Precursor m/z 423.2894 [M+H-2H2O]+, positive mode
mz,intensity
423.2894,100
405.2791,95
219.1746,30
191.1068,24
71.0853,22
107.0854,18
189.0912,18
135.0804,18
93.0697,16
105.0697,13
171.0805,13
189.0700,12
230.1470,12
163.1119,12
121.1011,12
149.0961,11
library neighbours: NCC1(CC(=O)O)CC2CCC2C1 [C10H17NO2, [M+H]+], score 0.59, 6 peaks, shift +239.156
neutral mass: 458.3032
candidate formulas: C28H42O5 (+0.1 ppm), C19H44FN4O5P (-0.2 ppm), C21H42N6O3S (-1.4 ppm), C29H43FOS (+3.0 ppm), C26H47FOS2 (-4.3 ppm); 32 CHNOPSFCl formulas within 5 ppm
formula: C28H42O5
precursor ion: C28H39O3+
class: Steroids and steroid derivatives / Oxosteroids
smiles: CC(C)C(C)C(O)C1CC23CC(=O)C4(O)C(=C2CCC3C1C)C=CC1(O)CC(O)CCC14C
name: 3,5,9,23-Tetrahydroxy-18,22-cycloergosta-6,8(14)-dien-11-one
main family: Trichocomaceae
instrument: Orbitrap ID-X, MSn scans merged into one pseudo-MS2
collision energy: stepped or merged NCE 20/30/40/60
